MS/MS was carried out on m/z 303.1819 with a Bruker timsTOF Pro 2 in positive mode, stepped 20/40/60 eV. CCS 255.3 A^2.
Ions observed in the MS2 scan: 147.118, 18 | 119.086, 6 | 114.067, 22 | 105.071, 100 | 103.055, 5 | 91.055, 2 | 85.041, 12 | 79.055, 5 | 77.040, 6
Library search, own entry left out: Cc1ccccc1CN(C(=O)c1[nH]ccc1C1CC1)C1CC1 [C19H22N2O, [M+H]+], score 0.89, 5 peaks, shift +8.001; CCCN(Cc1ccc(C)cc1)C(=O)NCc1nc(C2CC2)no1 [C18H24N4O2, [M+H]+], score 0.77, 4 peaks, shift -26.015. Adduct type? [M+H]+. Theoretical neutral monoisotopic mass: 302.1743. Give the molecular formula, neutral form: C16H22N4O2. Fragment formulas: 147.118 C11H15+; 119.086 C9H11+; 114.067 C4H8N3O+; 105.071 C8H9+; 103.055 C8H7+; 85.041 C3H5N2O+; 79.055 C6H7+; 77.040 C6H5+. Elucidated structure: C(NC(=O)NCc1nc(C)no1)c1ccccc1CC(C)C.
